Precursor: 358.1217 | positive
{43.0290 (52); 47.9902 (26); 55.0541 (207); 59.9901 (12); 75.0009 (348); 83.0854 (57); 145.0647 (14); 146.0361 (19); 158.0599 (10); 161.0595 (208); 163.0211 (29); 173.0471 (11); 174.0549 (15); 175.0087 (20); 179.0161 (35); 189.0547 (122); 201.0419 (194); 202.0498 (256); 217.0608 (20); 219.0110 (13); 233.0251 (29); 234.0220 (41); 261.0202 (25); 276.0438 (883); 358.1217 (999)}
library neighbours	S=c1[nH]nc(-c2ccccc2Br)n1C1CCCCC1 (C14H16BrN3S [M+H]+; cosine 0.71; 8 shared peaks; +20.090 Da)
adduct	[M+H]+
candidate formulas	C16H21F2N3S2 (-0.2 ppm), C18H19N3O3S (-0.8 ppm), C13H20ClN7OS (+1.6 ppm), C15H17F2N3O5 (+2.2 ppm), C18H17ClFN5 (-3.4 ppm); 42 CHNOPSFCl formulas within 5 ppm
formula	C18H19N3O3S
precursor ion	C18H20N3O3S+
smiles	COc1ccc2oc(=O)c(-c3nnc(NC4CCCCC4)s3)cc2c1
instrument	Orbitrap ID-X
collision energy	NCE 20/45/60 merged
